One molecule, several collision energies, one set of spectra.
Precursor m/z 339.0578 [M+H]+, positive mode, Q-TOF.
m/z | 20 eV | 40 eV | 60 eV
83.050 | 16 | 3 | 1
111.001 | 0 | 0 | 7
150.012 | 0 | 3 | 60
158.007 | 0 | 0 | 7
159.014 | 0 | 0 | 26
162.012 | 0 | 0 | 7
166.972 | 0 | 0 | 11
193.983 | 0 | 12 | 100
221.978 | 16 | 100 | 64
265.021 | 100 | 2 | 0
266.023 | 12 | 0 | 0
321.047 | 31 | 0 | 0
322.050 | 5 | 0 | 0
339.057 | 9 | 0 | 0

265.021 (C12H10ClN2OS+) dominates at low energy and 193.983 (C9H5ClNS+) at high energy.
Suggest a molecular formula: C15H15ClN2O3S. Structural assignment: CC(NC(=O)c1csc(-c2ccc(Cl)cc2)n1)C(C)C(=O)O.
